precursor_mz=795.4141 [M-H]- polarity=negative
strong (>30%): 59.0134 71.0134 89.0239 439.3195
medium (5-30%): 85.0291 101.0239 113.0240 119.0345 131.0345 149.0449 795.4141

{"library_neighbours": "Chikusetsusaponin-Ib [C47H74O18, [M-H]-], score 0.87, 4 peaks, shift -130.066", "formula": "C41H64O15", "fragments": "439.3195 C29H43O3-, 149.0449 C5H9O5-, 131.0345 C5H7O4-, 113.0240 C5H5O3-, 101.0239 C4H5O3-, 89.0239 C3H5O3-, 71.0134 C3H3O2-, 59.0134 C2H3O2-", "np_class": "Terpenoids > Triterpenoids > Oleanane triterpenoids", "name": "Dianchinenoside B", "smiles": "CC1(C)CCC2(C(=O)OC3OC(CO)C(O)C(O)C3O)C(O)CC3(C)C(=CCC4C5(C)CCC(OC6OCC(O)C(O)C6O)C(C)(C(=O)O)C5CCC43C)C2C1", "instrument": "Orbitrap ID-X", "collision_energy": "stepped or merged NCE 20/30/60"}
